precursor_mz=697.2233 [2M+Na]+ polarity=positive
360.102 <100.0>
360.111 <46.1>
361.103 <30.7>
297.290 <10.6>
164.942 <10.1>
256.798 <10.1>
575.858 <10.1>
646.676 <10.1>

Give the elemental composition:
C17H15N5O3
Rings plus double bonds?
13
Which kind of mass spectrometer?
Bruker timsTOF Pro 2
Which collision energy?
60 eV
CCS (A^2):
258.2
